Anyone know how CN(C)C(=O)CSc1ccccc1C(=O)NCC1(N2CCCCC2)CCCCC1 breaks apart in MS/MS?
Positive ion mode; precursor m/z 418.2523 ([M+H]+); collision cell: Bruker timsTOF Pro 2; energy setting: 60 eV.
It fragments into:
(72.0445) 8
(86.0964) 77
(95.0859) 23
(109.0107) 4
(137.0059) 58
(149.0061) 10
(151.0216) 20
(152.0170) 31
(165.0244) 8
(166.0323) 7
(180.0482) 100
(182.0446) 7
Ion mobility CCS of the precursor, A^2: 200.2
